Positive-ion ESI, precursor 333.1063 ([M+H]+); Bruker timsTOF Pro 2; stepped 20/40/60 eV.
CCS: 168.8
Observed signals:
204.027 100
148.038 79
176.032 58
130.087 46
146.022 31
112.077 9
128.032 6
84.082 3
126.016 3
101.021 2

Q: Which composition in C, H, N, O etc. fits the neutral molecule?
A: C14H15F3N2O4
Q: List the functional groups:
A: carboxylic acid; amide; pyridine; piperidine; trifluoromethyl
Q: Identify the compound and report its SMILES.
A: O=C(O)C1CCN(C(=O)Cn2cccc(C(F)(F)F)c2=O)CC1
